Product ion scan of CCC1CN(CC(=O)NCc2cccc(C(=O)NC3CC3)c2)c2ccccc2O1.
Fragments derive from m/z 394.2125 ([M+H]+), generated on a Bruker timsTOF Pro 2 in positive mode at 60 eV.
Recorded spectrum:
big peaks [30-100%]: 134.0609, 147.0688, 176.1081
mid-size peaks [5-30%]: 93.0347, 94.0662, 107.0503, 118.0653, 120.0453, 122.0611, 132.0448, 145.0658, 146.0609, 160.0773, 161.0842, 174.0932
small peaks [0-5%]: 95.0504
